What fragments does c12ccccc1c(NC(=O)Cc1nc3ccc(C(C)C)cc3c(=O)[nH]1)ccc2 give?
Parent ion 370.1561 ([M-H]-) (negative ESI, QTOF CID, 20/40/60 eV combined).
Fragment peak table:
M/Z: 185.072; 186.080; 201.104; 370.157
intensity: 457; 220; 999; 79
ion: C11H9N2O-; C11H10N2O-; C12H13N2O-; C23H20N3O2-
Ion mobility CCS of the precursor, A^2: 195.4
